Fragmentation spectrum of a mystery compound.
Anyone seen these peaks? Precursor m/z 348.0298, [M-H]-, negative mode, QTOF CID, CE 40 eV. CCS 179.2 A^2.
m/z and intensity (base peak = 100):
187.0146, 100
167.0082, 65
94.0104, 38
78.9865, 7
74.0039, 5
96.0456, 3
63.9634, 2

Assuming [M-H]-, subtracting the adduct gives 348.0298 + 1.0073 = 349.0371 Da for the neutral.
Mass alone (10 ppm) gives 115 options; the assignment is C12H13F2N3O3S2, error +1.3 ppm, RDBE 7.
Breaking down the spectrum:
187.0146 C7H5F2N2S-, loss of C5H7NO3S
167.0082 C7H4FN2S-, loss of C5H8FNO3S
78.9865 CH3O2S-, loss of C11H9F2N3OS
In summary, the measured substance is Cn1nc(C(F)F)c2cc(C(=O)NC3CCS(=O)(=O)C3)sc21, of composition C12H13F2N3O3S2.
